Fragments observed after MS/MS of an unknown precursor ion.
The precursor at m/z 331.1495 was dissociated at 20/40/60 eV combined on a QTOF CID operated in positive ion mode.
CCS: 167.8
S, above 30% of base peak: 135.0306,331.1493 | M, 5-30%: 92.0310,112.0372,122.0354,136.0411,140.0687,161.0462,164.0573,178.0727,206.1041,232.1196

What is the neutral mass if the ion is [M+H]+? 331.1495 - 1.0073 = 330.1422 Da.
Taking C13H17F3N6O from the 57 candidates at 10 ppm (+1.9 ppm error, RDBE 7).
Formulas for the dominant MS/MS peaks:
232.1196 C11H14N5O+, loss of C2H4F3N
206.1041 C9H12N5O+, loss of C4H6F3N
178.0727 C7H8N5O+, loss of C6H10F3N
164.0573 C6H6N5O+, loss of C7H12F3N
161.0462 C7H5N4O+, loss of C6H13F3N2
140.0687 C5H9F3N+, loss of C8H9N5O
135.0306 C5H3N4O+, loss of C8H15F3N2
112.0372 C3H5F3N+, loss of C10H13N5O
92.0310 C3H4F2N+, loss of C10H14FN5O
Substructures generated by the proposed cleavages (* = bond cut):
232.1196 *CCN(CC(C)C*)c1nc(=O)c2cn[nH]c2[nH]1
135.0306 *c1nc(=O)c2cn[nH]c2[nH]1
Answer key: 6-[6-methyl-4-(2,2,2-trifluoroethyl)-1,4-diazepan-1-yl]-1H,4H,7H-pyrazolo[3,4-d]pyrimidin-4-one (C13H17F3N6O); SMILES CC1CN(CC(F)(F)F)CCN(c2nc(=O)c3cn[nH]c3[nH]2)C1
